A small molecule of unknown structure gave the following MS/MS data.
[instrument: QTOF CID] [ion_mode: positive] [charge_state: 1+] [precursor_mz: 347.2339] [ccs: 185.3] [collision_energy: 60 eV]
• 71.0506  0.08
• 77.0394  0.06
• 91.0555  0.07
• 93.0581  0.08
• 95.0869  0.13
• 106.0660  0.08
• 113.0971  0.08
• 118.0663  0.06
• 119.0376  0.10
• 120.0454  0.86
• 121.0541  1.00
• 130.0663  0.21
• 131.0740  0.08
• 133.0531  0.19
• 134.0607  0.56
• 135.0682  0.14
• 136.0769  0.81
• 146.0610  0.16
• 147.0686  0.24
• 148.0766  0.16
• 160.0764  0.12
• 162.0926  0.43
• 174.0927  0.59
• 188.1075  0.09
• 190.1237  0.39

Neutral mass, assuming [M+H]+: 347.2339 - 1.0073 = 346.2266 Da.
20 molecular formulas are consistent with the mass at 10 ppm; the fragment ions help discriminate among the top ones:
C20H30N2O3 +2.8 ppm, 100%
C18H27FN6 -4.3 ppm, 54%
C14H31N6O2P +5.8 ppm, 47%
C13H27FN8O2 +7.3 ppm, 46%
C17H32ClFN4 -9.6 ppm, 76%
C17H32ClFN4 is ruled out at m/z 113.0971, a fragment that C20H30N2O3 explains as C7H13O+.
Formula C20H30N2O3 matches the most product ion signal (+2.8 ppm, 7 rings plus double bonds).
Given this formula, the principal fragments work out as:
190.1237 C12H16NO+, loss of C8H15NO2
174.0927 C11H12NO+, loss of C9H19NO2
162.0926 C10H12NO+, loss of C10H19NO2
147.0686 C9H9NO+, loss of C11H22NO2
136.0769 C8H10NO+, loss of C12H21NO2
134.0607 C8H8NO+, loss of C12H23NO2
130.0663 C9H8N+, loss of C11H23NO3
121.0541 C7H7NO+, loss of C13H24NO2
120.0454 C7H6NO+, loss of C13H25NO2
Fragments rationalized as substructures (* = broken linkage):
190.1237 *C1CCN(c2ccccc2OC)CC1
174.0927 *Oc1ccccc1N1CCC(*)CC1
121.0541 *N(*)c1ccccc1OC
120.0454 *N(*)c1ccccc1OC
Pretty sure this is 2-ethyl-N-[1-(2-methoxyphenyl)piperidin-4-yl]oxane-3-carboxamide, C20H30N2O3, SMILES CCC1OCCCC1C(=O)NC1CCN(c2ccccc2OC)CC1.
